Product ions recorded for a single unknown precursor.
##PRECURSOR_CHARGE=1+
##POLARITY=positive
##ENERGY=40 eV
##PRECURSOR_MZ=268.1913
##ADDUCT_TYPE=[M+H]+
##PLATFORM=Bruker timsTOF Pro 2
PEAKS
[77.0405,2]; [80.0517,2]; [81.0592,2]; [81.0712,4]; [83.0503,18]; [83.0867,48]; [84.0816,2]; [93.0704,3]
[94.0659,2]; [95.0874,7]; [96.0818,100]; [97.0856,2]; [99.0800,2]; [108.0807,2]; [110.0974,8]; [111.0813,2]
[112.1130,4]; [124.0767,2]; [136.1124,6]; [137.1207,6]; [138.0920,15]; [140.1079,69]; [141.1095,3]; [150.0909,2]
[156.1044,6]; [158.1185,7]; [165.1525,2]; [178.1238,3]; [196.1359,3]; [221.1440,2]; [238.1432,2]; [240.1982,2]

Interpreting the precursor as [M+H]+ gives M = 268.1913 - 1.0073, i.e. 267.1840 Da.
Within 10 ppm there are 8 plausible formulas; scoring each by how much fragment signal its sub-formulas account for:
C8H25N7OS -0.4 ppm, 24%
C15H25NO3 +2.2 ppm, 98%
C9H26N5O2P +6.0 ppm, 25%
C13H22FN5 -7.1 ppm, 86%
C8H22FN7O2 +7.9 ppm, 28%
Since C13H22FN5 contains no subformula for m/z 83.0503, and C15H25NO3 yields C5H7O+, the latter is preferred.
The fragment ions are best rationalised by C15H25NO3 (delta +2.2 ppm, RDBE 4).
Sub-formulas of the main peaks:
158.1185 C8H16NO2+, loss of C7H10O
140.1079 C8H14NO+, loss of C7H12O2
138.0920 C8H12NO+, loss of C7H14O2
110.0974 C7H12N+, loss of C8H14O3
96.0818 C6H10N+, loss of C9H16O3
83.0867 C6H11+, loss of C9H15NO3
83.0503 C5H7O+, loss of C10H19NO2
Portions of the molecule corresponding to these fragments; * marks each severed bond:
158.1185 *N1CCCC(CCC(=O)O)C1
110.0974 *CCC1CCCN(*)C1
96.0818 *CC1CCCN(*)C1
83.0867 *C1(CC)CCC1
Structure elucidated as CCC1(C(=O)N2CCCC(CCC(=O)O)C2)CCC1; its formula is C15H25NO3.
